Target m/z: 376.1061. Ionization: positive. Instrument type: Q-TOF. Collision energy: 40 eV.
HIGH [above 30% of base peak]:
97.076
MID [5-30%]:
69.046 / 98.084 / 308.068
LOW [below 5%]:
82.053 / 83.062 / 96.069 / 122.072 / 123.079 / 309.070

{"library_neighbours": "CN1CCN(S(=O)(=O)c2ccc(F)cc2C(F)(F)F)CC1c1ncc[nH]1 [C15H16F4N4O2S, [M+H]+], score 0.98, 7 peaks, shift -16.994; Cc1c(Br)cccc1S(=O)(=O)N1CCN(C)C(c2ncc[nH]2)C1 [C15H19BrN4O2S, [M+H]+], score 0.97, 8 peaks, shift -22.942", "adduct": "[M+H]+", "neutral_mass": "375.0977", "formula": "C14H16F3N5O2S", "precursor_ion": "C14H17F3N5O2S+", "fragments": "308.068 C11H13F3N3O2S+; 98.084 C5H10N2+; 97.076 C5H9N2+; 82.053 C4H6N2+; 69.046 C3H5N2+", "groups": "tertiary amine, sulfonamide, pyridine, piperazine, imidazole, trifluoromethyl", "name": "2-(1H-imidazol-2-yl)-1-methyl-4-{[6-(trifluoromethyl)pyridin-3-yl]sulfonyl}piperazine", "smiles": "CN1CCN(S(=O)(=O)c2ccc(C(F)(F)F)nc2)CC1c1ncc[nH]1"}
